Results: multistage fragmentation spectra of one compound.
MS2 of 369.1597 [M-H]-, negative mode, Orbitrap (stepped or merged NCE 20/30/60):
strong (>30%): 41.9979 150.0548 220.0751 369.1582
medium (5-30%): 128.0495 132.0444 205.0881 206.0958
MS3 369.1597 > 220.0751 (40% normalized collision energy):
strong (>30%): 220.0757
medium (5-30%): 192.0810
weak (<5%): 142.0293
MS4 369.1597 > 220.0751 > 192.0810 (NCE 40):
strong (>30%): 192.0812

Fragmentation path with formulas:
C24H21N2O2- -(C9H11NO)-> C15H10NO- -(CO)-> C14H10N-
{"formula": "C24H22N2O2", "class": "Indoles and derivatives", "smiles": "COc1ccc(C(=O)NCC(c2ccccc2)c2c[nH]c3ccccc23)cc1"}
